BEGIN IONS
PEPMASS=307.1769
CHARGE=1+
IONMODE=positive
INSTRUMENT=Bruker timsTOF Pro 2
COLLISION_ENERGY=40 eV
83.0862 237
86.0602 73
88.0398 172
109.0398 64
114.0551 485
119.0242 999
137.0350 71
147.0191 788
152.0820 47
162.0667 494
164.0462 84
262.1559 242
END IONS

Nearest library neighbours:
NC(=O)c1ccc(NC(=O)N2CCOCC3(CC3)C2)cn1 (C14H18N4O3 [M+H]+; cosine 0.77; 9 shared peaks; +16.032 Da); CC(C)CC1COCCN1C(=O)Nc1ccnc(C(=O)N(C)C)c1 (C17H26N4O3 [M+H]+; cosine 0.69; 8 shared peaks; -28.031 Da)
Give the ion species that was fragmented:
[M+H]+
Monoisotopic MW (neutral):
306.1692
Empirical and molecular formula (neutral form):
C15H22N4O3
Formula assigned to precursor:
C15H23N4O3+
Deduced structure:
CC(C)CC1COCCN1C(=O)Nc1ccc(C(N)=O)nc1
